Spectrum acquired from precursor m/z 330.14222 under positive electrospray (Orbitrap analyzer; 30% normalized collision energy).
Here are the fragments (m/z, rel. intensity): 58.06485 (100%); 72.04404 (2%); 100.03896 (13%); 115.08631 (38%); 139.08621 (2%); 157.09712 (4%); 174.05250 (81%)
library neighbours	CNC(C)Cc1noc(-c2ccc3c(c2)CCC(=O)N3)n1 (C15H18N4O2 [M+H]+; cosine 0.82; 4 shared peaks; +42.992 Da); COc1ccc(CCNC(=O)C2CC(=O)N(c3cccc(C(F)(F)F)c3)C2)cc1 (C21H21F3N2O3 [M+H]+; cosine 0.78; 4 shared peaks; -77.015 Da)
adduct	[M+H]+
candidate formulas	C15H18F3N3O2 (-0.5 ppm), C14H29Cl2NOS (+0.8 ppm), C17H22ClF2NO (-2.6 ppm), C11H28N3O2PS2 (-3.4 ppm); 26 CHNOPSFCl formulas within 5 ppm
formula	C15H18F3N3O2
rdbe	7
smiles	NC(CC(=O)NCC(=O)NC1CC1)Cc1cc(F)c(F)cc1F
